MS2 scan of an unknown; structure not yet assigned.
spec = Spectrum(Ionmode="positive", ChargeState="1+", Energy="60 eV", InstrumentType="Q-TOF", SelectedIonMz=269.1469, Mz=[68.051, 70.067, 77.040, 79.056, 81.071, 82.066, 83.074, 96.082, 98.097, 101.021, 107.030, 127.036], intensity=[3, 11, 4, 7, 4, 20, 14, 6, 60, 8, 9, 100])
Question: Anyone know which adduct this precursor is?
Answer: [M+H]+
Question: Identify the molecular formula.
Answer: C14H18F2N2O
Question: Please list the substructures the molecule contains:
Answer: amide, secondary amine, benzene ring, piperidine, aryl fluoride
Question: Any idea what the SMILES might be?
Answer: CC1NCCCC1NC(=O)Cc1ccc(F)cc1F
Question: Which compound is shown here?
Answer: 2-(2,4-difluorophenyl)-N-(2-methylpiperidin-3-yl)acetamide
